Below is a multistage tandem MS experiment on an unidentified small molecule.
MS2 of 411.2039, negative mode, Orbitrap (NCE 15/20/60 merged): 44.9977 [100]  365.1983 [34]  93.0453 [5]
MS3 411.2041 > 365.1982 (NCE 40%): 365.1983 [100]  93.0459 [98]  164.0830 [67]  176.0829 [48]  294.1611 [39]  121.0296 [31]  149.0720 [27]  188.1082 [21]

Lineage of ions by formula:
C22H27N4O4- -(CH2O2)-> C21H25N4O2-
Precursor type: [M+HCOO]-
Formula: C21H26N4O2
Translate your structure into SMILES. c1ccc(CNc2ccc(C(=O)NCC)cn2)cc1C(=O)N1CCCCC1
